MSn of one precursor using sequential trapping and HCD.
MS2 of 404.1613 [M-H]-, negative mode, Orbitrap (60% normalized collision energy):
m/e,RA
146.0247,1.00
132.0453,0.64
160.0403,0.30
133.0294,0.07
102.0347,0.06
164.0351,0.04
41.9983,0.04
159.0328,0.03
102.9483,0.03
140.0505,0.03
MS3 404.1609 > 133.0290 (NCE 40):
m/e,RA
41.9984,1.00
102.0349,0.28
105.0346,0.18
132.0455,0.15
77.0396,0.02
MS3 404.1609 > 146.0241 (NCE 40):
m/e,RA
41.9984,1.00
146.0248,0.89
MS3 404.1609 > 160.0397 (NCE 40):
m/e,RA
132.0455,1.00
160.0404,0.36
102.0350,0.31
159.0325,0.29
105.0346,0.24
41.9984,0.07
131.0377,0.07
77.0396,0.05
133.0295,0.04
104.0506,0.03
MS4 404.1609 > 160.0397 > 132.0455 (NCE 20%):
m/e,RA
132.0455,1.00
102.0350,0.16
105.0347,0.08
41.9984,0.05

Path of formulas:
C23H22N3O4- -(C15H17N3O2)-> C8H5O2-
C23H22N3O4- -(C15H18N2O2)-> C8H4NO2-
C23H22N3O4- -(C14H16N2O2)-> C9H6NO2- -(CO)-> C8H6NO-
Write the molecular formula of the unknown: C23H23N3O4
Predicted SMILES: CC(C)CN1C(=O)CCc2cc(NC(=O)CN3C(=O)c4ccccc4C3=O)ccc21
